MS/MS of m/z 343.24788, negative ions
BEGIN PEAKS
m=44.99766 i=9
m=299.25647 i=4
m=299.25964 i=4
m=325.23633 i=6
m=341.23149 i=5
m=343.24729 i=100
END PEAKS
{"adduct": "[M-H]-", "neutral_mass": "344.2563", "formula": "C19H36O5", "precursor_ion": "C19H35O5-", "fragments": "325.23633 C19H33O4-; 299.25647 C18H35O3-; 44.99766 CHO2-", "class": "Fatty Acyls / Fatty acids and conjugates", "groups": "carboxylic acid, alcohol", "smiles": "CC(C)(CCCCCC(O)CCCCCC(C)(C)C(=O)O)C(=O)O", "name": "bempedoic acid", "instrument": "Orbitrap ID-X", "collision_energy": "NCE 60"}
